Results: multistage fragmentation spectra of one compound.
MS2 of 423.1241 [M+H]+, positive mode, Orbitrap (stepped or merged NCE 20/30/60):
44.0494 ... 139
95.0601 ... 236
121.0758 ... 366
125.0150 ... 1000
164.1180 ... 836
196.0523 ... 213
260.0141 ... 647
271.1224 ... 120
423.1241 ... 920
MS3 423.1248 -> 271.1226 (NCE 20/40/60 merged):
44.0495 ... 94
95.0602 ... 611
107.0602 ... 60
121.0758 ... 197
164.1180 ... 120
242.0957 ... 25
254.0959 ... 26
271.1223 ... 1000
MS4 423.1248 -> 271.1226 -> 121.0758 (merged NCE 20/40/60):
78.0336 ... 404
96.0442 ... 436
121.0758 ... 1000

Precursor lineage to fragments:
C19H24ClN4O3S+ -(C8H5ClO)-> C11H19N4O2S+ -(C4H10N2O2S)-> C7H9N2+
Formula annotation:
C19H23ClN4O3S
Which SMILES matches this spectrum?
O=C(Cc1ccccc1Cl)NCCS(=O)(=O)N1CCN(c2ccccn2)CC1
